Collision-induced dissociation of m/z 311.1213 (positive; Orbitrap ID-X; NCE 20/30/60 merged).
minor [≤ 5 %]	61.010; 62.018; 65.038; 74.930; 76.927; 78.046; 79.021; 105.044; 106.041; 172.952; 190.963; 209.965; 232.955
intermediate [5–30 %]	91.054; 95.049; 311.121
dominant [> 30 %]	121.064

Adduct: [M+H]+
Candidate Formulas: C12H17F3N2O4 (-0.1 ppm), C18H18N2OS (+0.1 ppm), C10H20ClFN6S (-0.8 ppm), C12H21Cl2FN4 (+4.2 ppm); 18 CHNOPSFCl formulas within 5 ppm
Formula: C18H18N2OS
Fragments: 121.064 C8H9O+, 95.049 C6H7O+, 91.054 C7H7+
Smiles: C(#N)c1cc2c(nc1SCc1cccc(OC)c1)CCCC2
